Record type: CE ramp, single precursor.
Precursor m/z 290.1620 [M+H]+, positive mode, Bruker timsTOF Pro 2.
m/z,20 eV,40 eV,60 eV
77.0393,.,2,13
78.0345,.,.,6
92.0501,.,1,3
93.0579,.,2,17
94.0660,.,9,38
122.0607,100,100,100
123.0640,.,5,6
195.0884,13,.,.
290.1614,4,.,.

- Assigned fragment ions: 195.0884 C8H11N4O2+; 122.0607 C7H8NO+; 94.0660 C6H8N+; 93.0579 C6H7N+; 77.0393 C6H5+
- Candidate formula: C14H19N5O2
- Propose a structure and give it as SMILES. COC1CN(C(=O)c2c(C)ccn2C)CC1c1c[nH]nn1
